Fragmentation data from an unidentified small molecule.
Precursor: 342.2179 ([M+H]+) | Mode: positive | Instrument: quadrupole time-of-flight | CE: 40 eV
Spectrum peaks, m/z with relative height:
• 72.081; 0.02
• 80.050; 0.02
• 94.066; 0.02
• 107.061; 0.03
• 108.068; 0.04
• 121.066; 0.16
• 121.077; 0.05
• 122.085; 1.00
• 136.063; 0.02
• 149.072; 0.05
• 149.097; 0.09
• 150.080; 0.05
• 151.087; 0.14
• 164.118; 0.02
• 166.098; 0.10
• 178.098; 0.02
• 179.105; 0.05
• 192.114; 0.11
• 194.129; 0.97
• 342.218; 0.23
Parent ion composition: C20H28N3O2+
Write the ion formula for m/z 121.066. C8H9O+
Diagnostic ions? 121.066 = methoxybenzyl
Formula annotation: C20H27N3O2
Index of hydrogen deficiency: 9
SMILES: CCN(C(=O)c1ccnc(N(C)C)c1)C(C)Cc1ccc(OC)cc1
